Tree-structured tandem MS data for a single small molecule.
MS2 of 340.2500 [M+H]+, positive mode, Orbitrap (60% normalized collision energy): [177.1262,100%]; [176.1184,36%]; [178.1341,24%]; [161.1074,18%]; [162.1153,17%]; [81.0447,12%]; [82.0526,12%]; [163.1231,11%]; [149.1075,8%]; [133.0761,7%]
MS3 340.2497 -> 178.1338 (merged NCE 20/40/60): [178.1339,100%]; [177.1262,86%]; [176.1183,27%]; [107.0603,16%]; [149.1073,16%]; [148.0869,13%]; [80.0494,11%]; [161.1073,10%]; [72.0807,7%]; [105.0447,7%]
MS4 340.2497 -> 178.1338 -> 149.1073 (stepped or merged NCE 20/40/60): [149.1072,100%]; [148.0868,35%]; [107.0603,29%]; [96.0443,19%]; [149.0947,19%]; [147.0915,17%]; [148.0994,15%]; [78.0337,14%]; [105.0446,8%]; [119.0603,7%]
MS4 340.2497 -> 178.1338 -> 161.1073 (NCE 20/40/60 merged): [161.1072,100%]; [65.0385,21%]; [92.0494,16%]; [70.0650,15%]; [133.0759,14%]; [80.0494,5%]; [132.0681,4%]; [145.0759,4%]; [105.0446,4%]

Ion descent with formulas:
C20H30N5+ -(C10H14N2)-> C10H16N3+ -(CH3N)-> C9H13N2+
C20H30N5+ -(C10H14N2)-> C10H16N3+ -(H3N)-> C10H13N2+
Predicted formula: C20H29N5. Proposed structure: c1cc(CNC(c2ncc[nH]2)C2CCCCC2)cc(N2CCCC2)n1.
